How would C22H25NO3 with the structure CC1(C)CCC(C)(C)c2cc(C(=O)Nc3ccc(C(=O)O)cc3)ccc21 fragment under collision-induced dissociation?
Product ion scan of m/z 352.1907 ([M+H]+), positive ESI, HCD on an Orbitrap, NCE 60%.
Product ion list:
strong, above 30% of base peak: m/z 215.1434 [C15H19O+]
medium, 5-30%: m/z 91.0540 105.0696 119.0854 [C9H11+] 131.0490 131.0854 [C10H11+] 136.0391 [C7H6NO2+] 145.0647 [C10H9O+] 145.1010 [C11H13+] 172.1248 [C13H16+] 200.1198 [C14H16O+]
